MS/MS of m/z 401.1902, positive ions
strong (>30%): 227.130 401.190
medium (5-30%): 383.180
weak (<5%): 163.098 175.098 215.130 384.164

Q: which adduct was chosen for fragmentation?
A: [M+H]+
Q: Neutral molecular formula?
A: C20H22F2N6O
Q: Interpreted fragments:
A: 383.180 C20H21F2N6+, 175.098 C9H11N4+, 163.098 C8H11N4+
Q: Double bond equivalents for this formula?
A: 12
Q: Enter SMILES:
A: CCc1c[nH]c2ncnc(N3CCC(N)(CNC(=O)c4ccc(F)cc4F)C3)c12
Q: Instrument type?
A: Orbitrap ID-X
Q: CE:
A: NCE 20%
